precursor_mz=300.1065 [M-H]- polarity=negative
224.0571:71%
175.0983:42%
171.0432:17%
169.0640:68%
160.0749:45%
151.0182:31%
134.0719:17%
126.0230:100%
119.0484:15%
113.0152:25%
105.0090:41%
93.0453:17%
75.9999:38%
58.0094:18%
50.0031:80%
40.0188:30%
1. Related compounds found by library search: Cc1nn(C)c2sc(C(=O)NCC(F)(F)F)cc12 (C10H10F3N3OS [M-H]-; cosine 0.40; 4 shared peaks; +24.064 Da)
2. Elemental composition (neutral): C12H14F3N5O
3. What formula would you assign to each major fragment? 175.0983 C9H11N4-; 160.0749 C8H8N4-; 105.0090 C5HN2O-; 93.0453 C5H5N2-; 75.9999 C2F2N-; 58.0094 C2HFN-; 50.0031 C3N-; 40.0188 C2H2N-
4. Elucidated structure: Cc1nn(C)c(C)c1-c1cc(C(=O)NCC(F)(F)F)[nH]n1
5. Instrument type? Orbitrap ID-X
6. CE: 60% (normalized)
